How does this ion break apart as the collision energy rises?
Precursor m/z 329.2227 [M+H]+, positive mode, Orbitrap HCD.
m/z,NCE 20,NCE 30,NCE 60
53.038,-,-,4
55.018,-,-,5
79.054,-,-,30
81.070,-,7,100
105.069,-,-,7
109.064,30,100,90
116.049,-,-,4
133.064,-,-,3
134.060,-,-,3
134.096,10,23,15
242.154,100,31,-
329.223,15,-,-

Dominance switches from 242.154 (C16H20NO+) to 81.070 (C6H9+) across the collision energy range.
FRAGMENTS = 242.154 C16H20NO+; 134.096 C9H12N+; 109.064 C7H9O+; 81.070 C6H9+; 79.054 C6H7+
FORMULA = C20H28N2O2
SMILES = C1COCCN1C(CNC(=O)C1C2CCCC21)c1cccc(C)c1
